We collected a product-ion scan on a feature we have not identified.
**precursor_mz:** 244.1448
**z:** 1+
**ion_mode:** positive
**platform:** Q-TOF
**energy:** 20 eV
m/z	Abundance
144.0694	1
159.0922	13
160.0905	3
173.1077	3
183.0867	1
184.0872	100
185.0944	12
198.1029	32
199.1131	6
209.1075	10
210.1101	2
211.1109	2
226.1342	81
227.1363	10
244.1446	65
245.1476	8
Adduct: [M+H]+
Neutral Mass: 243.1372
Precursor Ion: C14H18N3O+
Fragments: 226.1342 C14H16N3+, 209.1075 C14H13N2+, 198.1029 C12H12N3+, 184.0872 C11H10N3+
Neutral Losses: H2O (water) to 226.1342
Formula: C14H17N3O
Rdbe: 8
Groups: alcohol, aniline nitrogen, benzene ring, pyrimidine
Smiles: c1cc(C)cc2c(NC3(C(C)O)CC3)ncnc12
